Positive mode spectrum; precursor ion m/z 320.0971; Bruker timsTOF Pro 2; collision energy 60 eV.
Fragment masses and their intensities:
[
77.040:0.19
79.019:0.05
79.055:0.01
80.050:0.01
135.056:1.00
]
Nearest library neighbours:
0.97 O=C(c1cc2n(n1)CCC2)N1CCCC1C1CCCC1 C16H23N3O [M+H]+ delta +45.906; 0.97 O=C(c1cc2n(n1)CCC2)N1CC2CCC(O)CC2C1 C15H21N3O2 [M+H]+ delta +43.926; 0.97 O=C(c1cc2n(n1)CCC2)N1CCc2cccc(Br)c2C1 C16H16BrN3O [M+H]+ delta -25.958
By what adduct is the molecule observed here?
[M+H]+
Neutral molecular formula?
C16H15ClFN3O
Identify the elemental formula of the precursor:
C16H16ClFN3O+
Main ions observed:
135.056 C7H7N2O+
Functional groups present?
amide, benzene ring, pyrazole, aryl fluoride, aryl chloride
SMILES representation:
O=C(c1cc2n(n1)CCC2)N1CCc2c(Cl)cc(F)cc2C1
